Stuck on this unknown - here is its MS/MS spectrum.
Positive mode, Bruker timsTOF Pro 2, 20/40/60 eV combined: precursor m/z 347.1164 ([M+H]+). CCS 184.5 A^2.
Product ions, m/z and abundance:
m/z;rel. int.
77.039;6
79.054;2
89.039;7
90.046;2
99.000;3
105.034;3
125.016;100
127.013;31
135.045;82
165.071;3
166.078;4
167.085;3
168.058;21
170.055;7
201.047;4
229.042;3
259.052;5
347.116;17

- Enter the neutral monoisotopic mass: 346.1084
- Parent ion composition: C18H20ClN2O3+
- Determine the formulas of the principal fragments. 168.058 C9H11ClN+, 135.045 C8H7O2+, 125.016 C7H6Cl+
- The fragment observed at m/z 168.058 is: C9H11ClN+
- Neutral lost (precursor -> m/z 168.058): C9H9NO3
- Which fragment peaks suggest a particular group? 135.045 = methylenedioxybenzyl or methoxybenzoyl; 125.016 = chlorobenzyl; 77.039 = phenyl
- Which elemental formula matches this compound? C18H19ClN2O3
- Hydrogen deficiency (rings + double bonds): 10
- Which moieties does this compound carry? amide; tertiary amine; benzene ring; aryl chloride
- Common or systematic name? N-[(1,3-dioxaindan-5-yl)methyl]-2-{[(4-chlorophenyl)methyl](methyl)amino}acetamide
- Structure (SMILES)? CN(CC(=O)NCc1ccc2c(c1)OCO2)Cc1ccc(Cl)cc1
